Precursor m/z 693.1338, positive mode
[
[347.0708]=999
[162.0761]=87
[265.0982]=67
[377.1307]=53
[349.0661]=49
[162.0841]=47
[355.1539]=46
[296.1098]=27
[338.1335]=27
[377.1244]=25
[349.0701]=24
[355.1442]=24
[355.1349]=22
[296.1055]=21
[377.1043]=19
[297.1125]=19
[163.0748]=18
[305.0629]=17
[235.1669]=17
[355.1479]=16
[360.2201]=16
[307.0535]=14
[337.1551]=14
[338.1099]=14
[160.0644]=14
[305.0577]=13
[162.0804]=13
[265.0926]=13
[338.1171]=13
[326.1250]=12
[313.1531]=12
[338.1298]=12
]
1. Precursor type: [2M+H]+
2. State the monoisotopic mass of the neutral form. 346.0623
3. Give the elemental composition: C16H14N2O5S
4. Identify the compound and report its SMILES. O=S(=O)(Nc1ccc2c(c1)CCC(=O)N2)c1ccc(C(=O)O)cc1
5. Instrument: Bruker timsTOF Pro 2
6. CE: 20/40/60 eV combined
7. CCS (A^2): 257.8
